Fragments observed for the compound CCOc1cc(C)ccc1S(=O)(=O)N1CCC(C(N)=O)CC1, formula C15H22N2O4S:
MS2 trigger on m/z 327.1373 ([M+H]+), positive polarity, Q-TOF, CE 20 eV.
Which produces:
        mz norm. int. Annotation
--------------------------------
   82.0652          4     C5H8N+
   94.0663          4     C6H8N+
  107.0499          7     C7H7O+
  111.0925         13   C6H11N2+
  112.0756          9   C6H10NO+
  123.0442          8
  135.0821         20
  146.0266          4  C5H8NO2S+
  163.0562         16
  191.0487          3 C6H11N2O3S+
  199.0416         69  C9H11O3S+
  199.0475         10
  228.0718          9 C10H14NO3S+
  242.0190          5
  282.1175        100 C14H20NO3S+
  310.1105         86 C15H20NO4S+
CCS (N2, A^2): 172.2
